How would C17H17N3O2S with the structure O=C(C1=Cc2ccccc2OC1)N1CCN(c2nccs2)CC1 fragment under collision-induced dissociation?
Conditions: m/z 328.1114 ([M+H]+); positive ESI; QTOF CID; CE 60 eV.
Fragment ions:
- Strong (>30%): 115.0547 [C9H7+] 131.0497 [C9H7O+]
- Medium (5-30%): 77.0389 [C6H5+] 89.0389 [C7H5+] 103.0544 [C8H7+] 159.0446 [C10H7O2+]
- Weak (<5%): 102.0464 [C8H6+] 105.0335 [C7H5O+]
CCS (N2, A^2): 178.2
